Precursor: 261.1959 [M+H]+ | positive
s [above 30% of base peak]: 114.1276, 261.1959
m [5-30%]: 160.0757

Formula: C16H24N2O. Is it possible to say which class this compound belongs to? Organoheterocyclic compounds > Indoles and derivatives > Indolines. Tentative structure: CCCN(CCC)CCc1cccc2c1CC(=O)N2. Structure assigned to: ropinirole. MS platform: Orbitrap ID-X. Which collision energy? NCE 20.
